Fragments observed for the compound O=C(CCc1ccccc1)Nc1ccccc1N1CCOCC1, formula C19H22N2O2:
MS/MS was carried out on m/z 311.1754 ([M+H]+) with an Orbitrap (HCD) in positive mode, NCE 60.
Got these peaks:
79.054=4 C6H7+|91.054=20 C7H7+|103.054=3 C8H7+|105.070=100 C8H9+|107.060=3 C6H7N2+|132.068=3 C8H8N2+|133.076=6 C8H9N2+|134.084=2 C8H10N2+|135.091=3 C8H11N2+|147.091=9 C9H11N2+|158.084=3 C10H10N2+|179.118=10 C10H15N2O+|188.094=6 C11H12N2O+
